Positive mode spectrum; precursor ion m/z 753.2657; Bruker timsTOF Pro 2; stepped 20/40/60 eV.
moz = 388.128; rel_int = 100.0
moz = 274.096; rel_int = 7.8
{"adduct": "[2M+Na]+", "neutral_mass": "365.1376", "formula": "C20H19N3O4", "smiles": "Cc1ccc(-c2nc3ccccc3nc2O)c(NC(=O)CCCC(=O)O)c1"}
